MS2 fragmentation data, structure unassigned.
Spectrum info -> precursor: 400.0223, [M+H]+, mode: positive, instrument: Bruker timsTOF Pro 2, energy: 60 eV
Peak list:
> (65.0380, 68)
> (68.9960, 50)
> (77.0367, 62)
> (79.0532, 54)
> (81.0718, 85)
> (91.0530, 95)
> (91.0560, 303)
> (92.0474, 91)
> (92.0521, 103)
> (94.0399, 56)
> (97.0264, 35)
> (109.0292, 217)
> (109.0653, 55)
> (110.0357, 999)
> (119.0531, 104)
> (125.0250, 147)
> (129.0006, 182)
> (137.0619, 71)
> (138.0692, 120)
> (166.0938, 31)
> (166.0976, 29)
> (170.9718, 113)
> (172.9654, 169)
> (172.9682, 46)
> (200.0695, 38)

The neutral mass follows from [M+H]+ as 400.0223 - 1.0073 = 399.0150 Da.
The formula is C16H18BrNO4S (+2.6 ppm, RDBE 8).
How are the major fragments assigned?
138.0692 C8H10O2+, loss of C8H9BrNO2S
109.0653 C7H9O+, loss of C9H10BrNO3S
91.0530 C7H7+, loss of C9H12BrNO4S
79.0532 C6H7+, loss of C10H12BrNO4S
77.0367 C6H5+, loss of C10H14BrNO4S; phenyl
Conclusion: N-(4-bromophenyl)-2,5-diethoxybenzene-1-sulfonamide, C16H18BrNO4S, CCOc1ccc(OCC)c(S(=O)(=O)Nc2ccc(Br)cc2)c1.
